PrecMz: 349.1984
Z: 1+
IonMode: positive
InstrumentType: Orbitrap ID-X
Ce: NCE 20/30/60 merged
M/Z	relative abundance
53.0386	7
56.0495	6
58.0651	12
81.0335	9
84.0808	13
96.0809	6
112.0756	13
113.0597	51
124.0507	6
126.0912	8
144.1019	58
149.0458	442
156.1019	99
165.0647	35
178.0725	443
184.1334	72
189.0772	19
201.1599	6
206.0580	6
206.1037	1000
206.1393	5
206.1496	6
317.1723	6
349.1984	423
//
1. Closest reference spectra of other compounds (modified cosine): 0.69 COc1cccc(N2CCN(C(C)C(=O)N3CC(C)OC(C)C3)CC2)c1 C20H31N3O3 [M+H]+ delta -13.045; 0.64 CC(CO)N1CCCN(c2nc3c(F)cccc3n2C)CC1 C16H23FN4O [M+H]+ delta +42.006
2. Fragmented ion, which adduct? [M+H]+
3. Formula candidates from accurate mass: C16H24N6O3 (+0.4 ppm), C12H28F3N4O2P (+2.7 ppm), C11H24F4N6O2 (+4.1 ppm), C14H29N4O4P (-4.4 ppm); 19 CHNOPSFCl formulas within 5 ppm
4. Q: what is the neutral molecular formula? C16H24N6O3
5. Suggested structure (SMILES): COC(=O)C1CCN(CCCNc2nc3c(cnn3C)c(=O)[nH]2)CC1
